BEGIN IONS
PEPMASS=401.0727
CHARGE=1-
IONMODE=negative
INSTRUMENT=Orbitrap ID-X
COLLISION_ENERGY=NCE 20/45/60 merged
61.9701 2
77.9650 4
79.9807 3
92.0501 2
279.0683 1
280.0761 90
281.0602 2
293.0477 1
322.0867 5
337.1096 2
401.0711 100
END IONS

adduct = [M-H]-
neutral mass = 402.0805
formula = C20H19ClN2O3S
rdbe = 12
groups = ketone, sulfonamide, benzene ring, aryl chloride
smiles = CCC(=O)c1cc(-c2ccc(Cl)cc2)n(-c2ccc(S(N)(=O)=O)cc2)c1C
